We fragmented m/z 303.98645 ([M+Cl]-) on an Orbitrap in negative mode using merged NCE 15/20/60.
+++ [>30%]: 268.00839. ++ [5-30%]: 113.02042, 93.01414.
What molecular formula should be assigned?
C11H6ClF2N3O
Neutral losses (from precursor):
ClH (hydrogen chloride) to 268.00839
What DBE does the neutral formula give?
9
Enter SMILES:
O=C(Nc1cnc(Cl)nc1)c1ccc(F)c(F)c1
